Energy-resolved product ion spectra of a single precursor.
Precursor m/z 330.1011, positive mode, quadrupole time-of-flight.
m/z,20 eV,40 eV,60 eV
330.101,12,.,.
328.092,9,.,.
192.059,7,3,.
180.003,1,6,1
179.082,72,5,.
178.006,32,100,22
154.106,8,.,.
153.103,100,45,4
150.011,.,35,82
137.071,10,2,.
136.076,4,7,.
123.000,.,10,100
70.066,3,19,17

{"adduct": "[M+H]+", "fragments": "179.082 C9H11N2O2+; 178.006 C9H5ClNO+; 153.103 C8H13N2O+; 150.011 C8H5ClN+; 70.066 C4H8N+", "formula": "C17H16ClN3O2", "smiles": "Cc1cc(C2CCCN2C(=O)c2[nH]c3ccccc3c2Cl)no1"}
